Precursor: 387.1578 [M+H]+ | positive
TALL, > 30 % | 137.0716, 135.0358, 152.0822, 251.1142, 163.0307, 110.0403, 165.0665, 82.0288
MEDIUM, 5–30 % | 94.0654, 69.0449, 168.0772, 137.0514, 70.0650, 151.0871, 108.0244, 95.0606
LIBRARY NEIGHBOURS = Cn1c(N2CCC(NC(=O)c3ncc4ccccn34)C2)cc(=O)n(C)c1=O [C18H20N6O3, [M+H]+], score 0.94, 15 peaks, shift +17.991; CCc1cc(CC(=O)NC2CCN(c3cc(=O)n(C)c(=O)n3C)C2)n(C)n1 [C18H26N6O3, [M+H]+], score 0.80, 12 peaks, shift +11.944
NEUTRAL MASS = 386.1503
CANDIDATE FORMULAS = C18H19FN6O3 (+0.7 ppm), C13H22N8O4S (+5.3 ppm), C9H22F4N6O6 (-8.2 ppm), C23H27ClOS (+8.8 ppm); 115 CHNOPSFCl formulas within 10 ppm
FORMULA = C18H19FN6O3
PRECURSOR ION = C18H20FN6O3+
FRAGMENTS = 251.1142 C11H15N4O3+, 152.0822 C7H10N3O+, 135.0358 C7H4FN2+
SMILES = Cn1c(N2CCC(NC(=O)c3ncc4c(F)cccn34)C2)cc(=O)n(C)c1=O
INSTRUMENT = Bruker timsTOF Pro 2
COLLISION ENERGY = 60 eV
CCS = 187.9
